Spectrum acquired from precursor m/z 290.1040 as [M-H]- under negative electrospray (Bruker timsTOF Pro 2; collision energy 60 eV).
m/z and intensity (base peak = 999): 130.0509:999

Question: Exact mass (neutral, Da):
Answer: 291.1107
Question: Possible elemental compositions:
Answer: C15H17NO5 (+2.1 ppm), C16H13N5O (-2.5 ppm), C13H22FNOS2 (-4.8 ppm), C16H18FNOS (+6.7 ppm); 28 CHNOPSFCl formulas within 10 ppm
Question: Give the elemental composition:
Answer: C15H17NO5
Question: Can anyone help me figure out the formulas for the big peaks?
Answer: 130.0509 C5H8NO3-
Question: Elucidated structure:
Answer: O=C(O)C1CN(C(=O)Cc2ccc3c(c2)CCO3)CCO1
Question: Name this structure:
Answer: 4-[2-(2,3-dihydro-1-benzofuran-5-yl)acetyl]morpholine-2-carboxylic acid
